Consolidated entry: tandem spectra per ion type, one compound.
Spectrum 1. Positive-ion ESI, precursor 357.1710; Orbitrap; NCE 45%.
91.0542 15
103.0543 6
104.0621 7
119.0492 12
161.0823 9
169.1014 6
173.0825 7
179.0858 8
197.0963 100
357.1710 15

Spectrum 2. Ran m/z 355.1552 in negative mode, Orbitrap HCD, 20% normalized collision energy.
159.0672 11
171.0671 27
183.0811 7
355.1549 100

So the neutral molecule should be 356.1637 from 357.1710 as [M+H]+; 356.1625 from 355.1552 as [M-H]-.
{"formula": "C22H20N4O", "fragments": "from the [M+H]+ precursor, 197.0963 C14H13O+, 179.0858 C14H11+, 161.0823 C8H9N4+, 119.0492 C8H7O+, 91.0542 C7H7+", "smiles": "Nc1ccc2ncnc(NCCc3ccc(Oc4ccccc4)cc3)c2c1"}
